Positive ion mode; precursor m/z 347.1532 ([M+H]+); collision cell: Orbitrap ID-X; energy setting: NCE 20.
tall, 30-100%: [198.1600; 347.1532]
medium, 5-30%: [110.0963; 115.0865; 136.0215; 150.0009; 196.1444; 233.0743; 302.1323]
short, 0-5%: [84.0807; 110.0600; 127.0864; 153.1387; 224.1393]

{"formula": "C17H22N4O2S", "smiles": "NC(=O)C1CCCN1C1CCN(C(=O)c2cc3ccsc3[nH]2)CC1"}
